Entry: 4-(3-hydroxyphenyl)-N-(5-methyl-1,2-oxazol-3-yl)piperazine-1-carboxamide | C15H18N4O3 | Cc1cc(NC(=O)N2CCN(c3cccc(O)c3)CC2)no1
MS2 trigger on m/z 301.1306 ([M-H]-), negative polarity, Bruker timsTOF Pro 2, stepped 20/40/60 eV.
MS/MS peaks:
• 177.103 100
• 132.044 3
• 123.020 38
• 122.062 3
• 120.045 17
• 108.046 2
